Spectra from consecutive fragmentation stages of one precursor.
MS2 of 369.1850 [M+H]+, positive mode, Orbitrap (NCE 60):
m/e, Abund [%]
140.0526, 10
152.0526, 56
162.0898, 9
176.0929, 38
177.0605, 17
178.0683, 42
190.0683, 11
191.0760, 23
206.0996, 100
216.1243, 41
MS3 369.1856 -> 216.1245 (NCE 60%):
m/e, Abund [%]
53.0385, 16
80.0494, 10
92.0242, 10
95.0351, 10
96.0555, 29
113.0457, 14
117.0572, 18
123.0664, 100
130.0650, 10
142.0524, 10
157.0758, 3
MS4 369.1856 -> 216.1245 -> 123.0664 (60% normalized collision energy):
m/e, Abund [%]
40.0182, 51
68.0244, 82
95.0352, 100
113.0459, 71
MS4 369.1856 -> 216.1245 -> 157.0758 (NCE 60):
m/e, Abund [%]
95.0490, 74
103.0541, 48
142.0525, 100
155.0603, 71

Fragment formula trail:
C19H25N6S+ -(C8H11NS)-> C11H14N5+ -(CH5N3)-> C10H9N2+
Question: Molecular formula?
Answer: C19H24N6S
Question: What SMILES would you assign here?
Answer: CCc1cc(N2CCCC(c3nc4c(s3)CCCC4)C2)n2ncnc2n1
